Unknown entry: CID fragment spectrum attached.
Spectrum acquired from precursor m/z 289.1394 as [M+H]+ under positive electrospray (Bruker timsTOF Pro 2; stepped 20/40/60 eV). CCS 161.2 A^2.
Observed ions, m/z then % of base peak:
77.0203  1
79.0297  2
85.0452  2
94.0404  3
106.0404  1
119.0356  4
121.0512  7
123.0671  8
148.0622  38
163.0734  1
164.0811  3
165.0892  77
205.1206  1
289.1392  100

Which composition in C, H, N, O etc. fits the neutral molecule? C11H15F3N6
Predicted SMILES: CCC(CC(F)(F)F)Nc1nc(N)c2cnn(C)c2n1
So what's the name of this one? 1-methyl-N6-(1,1,1-trifluoropentan-3-yl)-1H-pyrazolo[3,4-d]pyrimidine-4,6-diamine
